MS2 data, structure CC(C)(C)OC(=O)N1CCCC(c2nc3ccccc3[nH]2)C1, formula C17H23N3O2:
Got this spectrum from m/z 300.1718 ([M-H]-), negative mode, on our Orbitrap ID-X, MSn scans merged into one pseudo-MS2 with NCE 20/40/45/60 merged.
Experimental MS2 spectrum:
mz,intensity,formula
200.119,100,C12H14N3-
131.061,43,C8H7N2-
300.171,18,C17H22N3O2-
143.061,15,C9H7N2-
130.054,14,C8H6N2-
198.104,3,C12H12N3-
